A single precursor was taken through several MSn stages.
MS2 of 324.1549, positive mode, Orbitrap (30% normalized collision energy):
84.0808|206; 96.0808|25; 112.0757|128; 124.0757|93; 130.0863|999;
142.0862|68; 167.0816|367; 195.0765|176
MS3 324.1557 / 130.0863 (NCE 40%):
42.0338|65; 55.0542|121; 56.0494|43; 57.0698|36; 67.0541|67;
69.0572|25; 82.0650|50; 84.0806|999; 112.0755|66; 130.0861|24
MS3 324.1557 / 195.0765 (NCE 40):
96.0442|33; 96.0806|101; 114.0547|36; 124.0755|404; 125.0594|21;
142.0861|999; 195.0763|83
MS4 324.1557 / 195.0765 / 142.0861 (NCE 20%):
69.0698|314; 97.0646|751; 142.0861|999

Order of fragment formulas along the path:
C15H22N3O5+, minus C9H10N2O3 gives C6H12NO2+
C15H22N3O5+, minus C6H11NO2 gives C9H11N2O3+
ADDUCT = [M+H]+
FORMULA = C15H21N3O5
SMILES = CC1(C(=O)O)CCN(C(=O)C2CCC3(CC2)NC(=O)NC3=O)C1
